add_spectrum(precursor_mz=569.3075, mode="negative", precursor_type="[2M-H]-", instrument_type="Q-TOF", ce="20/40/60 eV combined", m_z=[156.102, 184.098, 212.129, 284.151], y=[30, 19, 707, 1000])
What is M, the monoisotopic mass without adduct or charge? 285.1576
Give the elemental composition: C14H23NO5
Substructures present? carboxylic acid, amide
Proper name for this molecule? 3-[1-(2-ethoxycyclopropyl)-N-(oxan-4-yl)formamido]propanoic acid
Output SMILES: CCOC1CC1C(=O)N(CCC(=O)O)C1CCOCC1
